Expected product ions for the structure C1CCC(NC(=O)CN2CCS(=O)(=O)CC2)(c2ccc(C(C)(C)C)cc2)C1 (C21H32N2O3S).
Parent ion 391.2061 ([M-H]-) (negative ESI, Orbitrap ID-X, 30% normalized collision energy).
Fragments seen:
m/z	Int.	label
299.212	1.000	C19H27N2O-
273.197	0.819	C17H25N2O-
327.243	0.374	C21H31N2O-
266.985	0.264
